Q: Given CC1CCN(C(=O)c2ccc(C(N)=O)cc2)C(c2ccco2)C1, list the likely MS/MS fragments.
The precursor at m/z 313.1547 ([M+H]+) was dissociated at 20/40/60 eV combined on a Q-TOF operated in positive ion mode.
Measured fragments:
75.0233 → 5
81.0340 → 4
92.0498 → 3
103.0184 → 33
107.0499 → 2
120.0452 → 12
131.0862 → 3
148.0402 → 100
149.0969 → 28
165.0667 → 6
245.1293 → 25
313.1549 → 3
